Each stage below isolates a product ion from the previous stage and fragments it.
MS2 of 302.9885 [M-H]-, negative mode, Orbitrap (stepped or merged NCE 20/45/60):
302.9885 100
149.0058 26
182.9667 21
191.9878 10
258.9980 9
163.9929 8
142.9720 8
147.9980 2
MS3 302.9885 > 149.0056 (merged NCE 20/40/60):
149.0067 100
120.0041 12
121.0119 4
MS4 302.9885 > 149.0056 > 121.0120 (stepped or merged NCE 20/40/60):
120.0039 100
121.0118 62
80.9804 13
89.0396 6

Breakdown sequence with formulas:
C15H8ClO3S- -(C7H3ClO2)-> C8H5OS- -(CO)-> C7H5S-
{"formula": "C15H9ClO3S", "smiles": "O=c1oc2ccccc2c(O)c1Sc1ccc(Cl)cc1", "name": "3-[(4-chlorophenyl)sulfanyl]-4-hydroxy-2H-chromen-2-one"}
